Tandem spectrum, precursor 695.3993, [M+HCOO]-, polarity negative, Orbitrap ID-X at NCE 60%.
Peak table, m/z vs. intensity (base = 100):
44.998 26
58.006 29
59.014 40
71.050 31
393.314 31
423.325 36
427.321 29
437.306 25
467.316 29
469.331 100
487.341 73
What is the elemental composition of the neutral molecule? C36H58O10
Can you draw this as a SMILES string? CC1CCC2(C(=O)OC3OC(CO)C(O)C(O)C3O)CCC3(C)C(=CCC4C5(C)CC(O)C(O)C(C)(C)C5CCC43C)C2C1(C)O
